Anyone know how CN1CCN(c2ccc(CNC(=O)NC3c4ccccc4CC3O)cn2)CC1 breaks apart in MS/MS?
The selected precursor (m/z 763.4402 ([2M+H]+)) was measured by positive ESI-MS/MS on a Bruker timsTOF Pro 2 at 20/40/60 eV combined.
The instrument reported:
>30% at m/z 382.225 [C21H28N5O2+]	190.135 [C11H16N3+].
5-30% at m/z 178.135 [C10H16N3+].
<5% at m/z 176.083 [C9H10N3O+]	233.143.
Ion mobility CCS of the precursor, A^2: 270.7
